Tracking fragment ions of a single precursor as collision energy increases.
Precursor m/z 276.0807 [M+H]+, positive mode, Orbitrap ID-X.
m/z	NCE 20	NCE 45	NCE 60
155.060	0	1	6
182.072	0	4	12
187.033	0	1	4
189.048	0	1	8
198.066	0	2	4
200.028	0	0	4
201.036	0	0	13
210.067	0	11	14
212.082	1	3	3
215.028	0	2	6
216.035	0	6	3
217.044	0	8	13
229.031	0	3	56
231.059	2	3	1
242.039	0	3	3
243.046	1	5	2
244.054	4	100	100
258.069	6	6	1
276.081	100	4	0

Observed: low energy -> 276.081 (C13H14N3O2S+) base peak; high energy -> 244.054 (C12H10N3OS+) base peak.
formula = C13H13N3O2S
class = Pyridines and derivatives / Bipyridines and oligopyridines
smiles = COc1cc(-c2ccccn2)nc(C=NO)c1SC
name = Collismycin A
main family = Streptomycetaceae
